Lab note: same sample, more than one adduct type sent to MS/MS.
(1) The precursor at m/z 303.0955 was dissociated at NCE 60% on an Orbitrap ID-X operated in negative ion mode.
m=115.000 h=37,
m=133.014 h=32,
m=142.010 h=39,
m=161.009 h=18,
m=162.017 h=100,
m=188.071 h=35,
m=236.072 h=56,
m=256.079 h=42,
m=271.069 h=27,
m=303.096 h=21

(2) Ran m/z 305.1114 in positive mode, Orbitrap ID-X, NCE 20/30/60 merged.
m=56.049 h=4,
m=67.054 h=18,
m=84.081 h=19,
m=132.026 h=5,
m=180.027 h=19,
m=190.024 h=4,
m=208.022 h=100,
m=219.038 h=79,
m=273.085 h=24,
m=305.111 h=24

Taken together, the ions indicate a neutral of 304.1028 from 303.0955 as [M-H]-; 304.1041 from 305.1114 as [M+H]+.
Formula	C13H15F3N2O3
Fragments	from the [M-H]- precursor, 271.069 C12H10F3N2O2-; 256.079 C12H12F2NO3-; 188.071 C11H10NO2-; 133.014 C5H2F3N-
Smiles	COC1CCN(C(=O)c2cc(C(F)(F)F)c[nH]c2=O)CC1
